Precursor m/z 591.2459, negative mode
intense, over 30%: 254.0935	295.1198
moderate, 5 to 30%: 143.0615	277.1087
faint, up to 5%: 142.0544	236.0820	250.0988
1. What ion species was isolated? [2M-H]-
2. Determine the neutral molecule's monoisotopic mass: 296.1273
3. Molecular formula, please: C16H16N4O2
4. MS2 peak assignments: 295.1198 C16H15N4O2-; 277.1087 C16H13N4O-; 254.0935 C14H12N3O2-; 250.0988 C15H12N3O-; 143.0615 C9H7N2-
5. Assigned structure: N#CCC1(O)CCN(C(=O)c2c[nH]nc2-c2ccccc2)C1
6. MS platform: Bruker timsTOF Pro 2
7. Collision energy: 60 eV
8. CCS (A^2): 239.4
